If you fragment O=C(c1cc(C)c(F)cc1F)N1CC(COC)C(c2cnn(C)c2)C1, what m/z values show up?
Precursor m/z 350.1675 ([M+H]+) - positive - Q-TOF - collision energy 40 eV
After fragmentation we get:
Large (over 30%): 155.031 [C8H5F2O+] | Medium (5 to 30%): 127.036 [C7H5F2+] 147.092 [C9H11N2+]
